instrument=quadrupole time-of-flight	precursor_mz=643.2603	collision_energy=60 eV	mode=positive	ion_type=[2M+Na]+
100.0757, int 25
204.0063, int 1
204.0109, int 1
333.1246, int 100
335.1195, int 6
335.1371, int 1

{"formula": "C15H22N2O3S", "precursor_ion": "C30H44N4NaO6S2+", "groups": "amide, thiophene", "smiles": "C(C(=O)N(CC)CC1CCCO1)N(C)C(=O)c1cccs1"}
